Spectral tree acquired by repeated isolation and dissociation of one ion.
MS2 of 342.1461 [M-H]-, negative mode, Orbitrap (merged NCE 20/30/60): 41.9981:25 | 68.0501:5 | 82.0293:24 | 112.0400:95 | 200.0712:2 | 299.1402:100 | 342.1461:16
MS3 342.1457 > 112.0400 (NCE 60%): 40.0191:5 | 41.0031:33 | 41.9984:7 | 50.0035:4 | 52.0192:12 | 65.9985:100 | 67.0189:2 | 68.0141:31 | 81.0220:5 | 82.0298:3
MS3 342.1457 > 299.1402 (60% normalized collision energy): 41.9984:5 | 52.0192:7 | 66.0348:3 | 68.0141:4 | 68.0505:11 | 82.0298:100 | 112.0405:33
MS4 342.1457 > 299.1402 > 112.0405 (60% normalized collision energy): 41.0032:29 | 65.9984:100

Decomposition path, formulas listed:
C18H20N3O4- -(CHNO)-> C17H19N2O3-
{"formula": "C18H21N3O4", "smiles": "c1(C(=O)NCc2cn(CCO)c(=O)[nH]c2=O)ccc2c(c1)CCCC2"}
